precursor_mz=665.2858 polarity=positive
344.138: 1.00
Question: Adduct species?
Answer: [2M+Na]+
Question: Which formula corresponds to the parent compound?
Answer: C19H19N3O2
Question: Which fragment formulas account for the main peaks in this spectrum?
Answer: 344.138 C19H19N3NaO2+
Question: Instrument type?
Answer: Bruker timsTOF Pro 2
Question: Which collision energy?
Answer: 20 eV
Question: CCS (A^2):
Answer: 247.8
